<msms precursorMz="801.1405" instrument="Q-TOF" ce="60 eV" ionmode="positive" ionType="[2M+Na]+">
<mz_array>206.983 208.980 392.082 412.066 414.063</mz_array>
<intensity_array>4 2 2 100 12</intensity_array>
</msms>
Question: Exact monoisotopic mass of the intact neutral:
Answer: 389.0754
Question: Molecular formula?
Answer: C16H15ClF3N3O3
Question: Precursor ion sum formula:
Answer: C32H30Cl2F6N6NaO6+
